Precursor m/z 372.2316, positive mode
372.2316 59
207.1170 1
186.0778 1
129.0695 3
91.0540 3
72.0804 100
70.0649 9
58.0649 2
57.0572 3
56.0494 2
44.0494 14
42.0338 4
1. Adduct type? [M+H]+
2. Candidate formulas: C18H30F5NO (-1.2 ppm), C26H29NO (-1.6 ppm), C12H34N7O2PS (+2.9 ppm), C15H31F2N3O5 (+3.1 ppm); 22 CHNOPSFCl formulas within 5 ppm
3. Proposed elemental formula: C26H29NO
4. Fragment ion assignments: 129.0695 C10H9+, 72.0804 C4H10N+, 70.0649 C4H8N+, 44.0494 C2H6N+, 42.0338 C2H4N+
5. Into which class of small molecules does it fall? Stilbenes
6. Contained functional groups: tertiary amine, benzene ring
7. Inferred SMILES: CCC(=C(c1ccccc1)c1ccc(OCCN(C)C)cc1)c1ccccc1
8. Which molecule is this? tamoxifen
9. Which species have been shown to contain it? Streptomyces nigra, Aspergillus sclerotiorum
10. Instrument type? Orbitrap ID-X
11. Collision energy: stepped or merged NCE 20/30/60
